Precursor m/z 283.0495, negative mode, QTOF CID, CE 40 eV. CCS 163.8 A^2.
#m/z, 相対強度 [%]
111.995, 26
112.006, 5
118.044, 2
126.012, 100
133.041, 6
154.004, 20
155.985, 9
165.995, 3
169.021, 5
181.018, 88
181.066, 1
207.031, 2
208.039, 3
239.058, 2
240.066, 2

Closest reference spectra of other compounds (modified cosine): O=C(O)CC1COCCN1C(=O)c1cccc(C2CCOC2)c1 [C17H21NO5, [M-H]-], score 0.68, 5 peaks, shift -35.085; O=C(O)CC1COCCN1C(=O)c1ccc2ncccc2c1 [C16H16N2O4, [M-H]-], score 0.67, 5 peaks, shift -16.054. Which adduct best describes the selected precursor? [M-H]-. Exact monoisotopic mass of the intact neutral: 284.0564. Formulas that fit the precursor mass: C7H10F2N4O6 (-0.2 ppm), C12H13ClN2O4 (+1.4 ppm), C10H15ClF2N2OS (+2.1 ppm), C13H11F3N2S (-9.6 ppm); 47 CHNOPSFCl formulas within 10 ppm. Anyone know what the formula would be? C12H13ClN2O4. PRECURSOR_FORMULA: C12H12ClN2O4-. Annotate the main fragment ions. 181.018 C8H6ClN2O-; 165.995 C7H3ClN2O-; 133.041 C7H5N2O-; 111.995 C5H3ClN-. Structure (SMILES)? O=C(O)CC1COCCN1C(=O)c1ccc(Cl)cn1. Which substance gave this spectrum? 2-[4-(5-chloropyridine-2-carbonyl)morpholin-3-yl]acetic acid.
